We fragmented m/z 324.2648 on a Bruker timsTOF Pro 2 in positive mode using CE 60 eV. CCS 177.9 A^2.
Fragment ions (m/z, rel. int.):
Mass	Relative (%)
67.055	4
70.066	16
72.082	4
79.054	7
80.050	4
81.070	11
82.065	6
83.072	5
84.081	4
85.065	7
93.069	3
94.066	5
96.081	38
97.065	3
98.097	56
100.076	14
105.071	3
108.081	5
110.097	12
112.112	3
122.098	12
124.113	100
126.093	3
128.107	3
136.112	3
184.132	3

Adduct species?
[M+H]+
Determine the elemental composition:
C18H33N3O2
Which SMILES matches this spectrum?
CN1C2(CCC2)COCC1(CO)CNC1CCN2CCCC2C1
